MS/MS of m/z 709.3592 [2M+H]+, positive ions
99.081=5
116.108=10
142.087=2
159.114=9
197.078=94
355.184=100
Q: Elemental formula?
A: C18H24F2N2O3
Q: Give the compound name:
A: 3-[6-(difluoromethoxy)-1,2,3,4-tetrahydronaphthalen-1-yl]-1-[(oxan-4-yl)methyl]urea
Q: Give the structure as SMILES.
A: C1CC(CNC(=O)NC2CCCc3cc(OC(F)F)ccc32)CCO1
Q: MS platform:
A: Bruker timsTOF Pro 2
Q: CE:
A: 20/40/60 eV combined
Q: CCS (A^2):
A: 267.3
